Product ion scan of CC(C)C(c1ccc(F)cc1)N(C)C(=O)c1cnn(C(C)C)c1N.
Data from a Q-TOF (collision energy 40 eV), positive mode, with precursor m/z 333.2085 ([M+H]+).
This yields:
mz,intensity,formula
164.0834,25,C8H10N3O+
152.0820,22,C7H10N3O+
151.0926,115,C10H12F+
141.0778,102,C5H9N4O+
134.0720,27,
123.0619,96,C8H8F+
110.0356,380,C4H4N3O+
109.0455,999,C7H6F+
CCS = 185.8
